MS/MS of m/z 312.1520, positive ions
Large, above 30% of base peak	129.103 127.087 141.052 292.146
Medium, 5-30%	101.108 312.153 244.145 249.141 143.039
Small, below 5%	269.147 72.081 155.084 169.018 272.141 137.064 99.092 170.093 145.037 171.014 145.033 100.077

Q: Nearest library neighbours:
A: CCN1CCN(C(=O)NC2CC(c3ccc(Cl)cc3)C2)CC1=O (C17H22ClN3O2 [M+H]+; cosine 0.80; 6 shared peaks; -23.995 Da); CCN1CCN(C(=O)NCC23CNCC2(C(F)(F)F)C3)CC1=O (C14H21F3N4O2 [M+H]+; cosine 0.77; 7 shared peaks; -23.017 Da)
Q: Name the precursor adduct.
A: [M+H]+
Q: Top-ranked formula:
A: C15H19F2N3O2
Q: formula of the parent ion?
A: C15H20F2N3O2+
Q: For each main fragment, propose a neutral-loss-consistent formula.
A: 141.052 C8H7F2+; 129.103 C6H13N2O+; 127.087 C6H11N2O+
Q: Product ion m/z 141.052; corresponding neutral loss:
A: C7H13N3O2
Q: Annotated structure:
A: c1cc(CNC(=O)N2CC(=O)N(C)C(C)C2)ccc1C(F)F
Q: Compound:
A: N-{[4-(difluoromethyl)phenyl]methyl}-3,4-dimethyl-5-oxopiperazine-1-carboxamide
Q: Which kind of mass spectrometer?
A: Bruker timsTOF Pro 2
Q: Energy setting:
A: 20 eV
Q: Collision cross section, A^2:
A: 169.9
